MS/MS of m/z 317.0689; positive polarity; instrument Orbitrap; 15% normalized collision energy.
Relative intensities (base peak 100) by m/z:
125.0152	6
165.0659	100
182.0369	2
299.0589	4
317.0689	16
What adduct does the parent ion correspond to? [M+H]+. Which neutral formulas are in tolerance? C16H13ClN2O3 (+0.5 ppm), C15H13N2O4P (+1.0 ppm), C15H5FN8 (-1.6 ppm), C9H13ClN8OS (-1.7 ppm), C8H11F3N4O6 (-4.6 ppm); 36 CHNOPSFCl formulas within 5 ppm. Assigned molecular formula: C16H13ClN2O3. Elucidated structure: O=C(Cc1ccccc1Cl)NCc1cc(-c2ccco2)on1.
